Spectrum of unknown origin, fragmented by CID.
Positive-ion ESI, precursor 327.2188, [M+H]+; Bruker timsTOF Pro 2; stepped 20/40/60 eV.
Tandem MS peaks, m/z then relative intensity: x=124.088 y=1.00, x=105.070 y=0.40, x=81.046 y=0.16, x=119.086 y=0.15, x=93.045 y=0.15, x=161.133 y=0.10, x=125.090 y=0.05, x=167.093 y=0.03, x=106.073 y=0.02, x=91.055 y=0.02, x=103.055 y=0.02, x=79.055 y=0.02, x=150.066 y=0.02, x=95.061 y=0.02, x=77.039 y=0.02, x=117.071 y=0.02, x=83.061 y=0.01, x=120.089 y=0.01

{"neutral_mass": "326.2107", "precursor_ion": "C19H27N4O+", "fragments": "161.133 C12H17+, 124.088 C6H10N3+, 105.070 C8H9+, 93.045 C5H5N2+, 81.046 C4H5N2+", "diagnostic_ions": "91.055 = benzyl/tropylium", "formula": "C19H26N4O", "rdbe": "9", "groups": "urea, benzene ring", "smiles": "Cc1ccccc1C(NC(=O)N(C)Cc1cnccn1)C(C)(C)C"}
